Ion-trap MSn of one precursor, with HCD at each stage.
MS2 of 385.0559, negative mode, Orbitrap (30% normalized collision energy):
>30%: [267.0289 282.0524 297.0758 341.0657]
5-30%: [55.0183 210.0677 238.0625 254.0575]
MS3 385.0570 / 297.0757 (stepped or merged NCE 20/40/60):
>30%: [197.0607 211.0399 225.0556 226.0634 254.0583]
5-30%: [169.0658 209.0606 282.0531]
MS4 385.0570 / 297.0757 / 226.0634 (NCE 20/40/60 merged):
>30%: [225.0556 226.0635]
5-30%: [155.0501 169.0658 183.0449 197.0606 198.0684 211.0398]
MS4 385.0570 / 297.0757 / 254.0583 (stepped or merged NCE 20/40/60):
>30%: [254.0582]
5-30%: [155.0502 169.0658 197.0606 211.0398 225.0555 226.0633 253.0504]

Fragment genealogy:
C19H13O9-, minus C2O4 gives C17H13O5-, minus C2H3O gives C15H10O4-
- Which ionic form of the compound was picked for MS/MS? [M-H]-
- Chemical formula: C19H14O9
- Predicted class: Organooxygen compounds
- Biosynthetic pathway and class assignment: Polyketides > Aromatic polyketides
- Compound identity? Stictic acid
- Resolved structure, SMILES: COc1cc(C)c2c(c1C=O)Oc1c(c(C)c(O)c3c1C(O)OC3=O)OC2=O
